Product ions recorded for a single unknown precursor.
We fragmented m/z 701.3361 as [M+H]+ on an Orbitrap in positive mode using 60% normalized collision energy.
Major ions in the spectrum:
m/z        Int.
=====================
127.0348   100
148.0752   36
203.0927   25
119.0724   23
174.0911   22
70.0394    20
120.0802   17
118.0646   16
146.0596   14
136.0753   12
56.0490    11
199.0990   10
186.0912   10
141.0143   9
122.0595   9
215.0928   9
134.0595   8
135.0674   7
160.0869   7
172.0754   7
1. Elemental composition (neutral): C37H42F2N8O4
2. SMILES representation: CCC(C(C)O)n1ncn(-c2ccc(N3CCN(c4ccc(OCC5COC(Cn6cncn6)(c6ccc(F)cc6F)C5)cc4)CC3)cc2)c1=O
3. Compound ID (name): Posaconazole
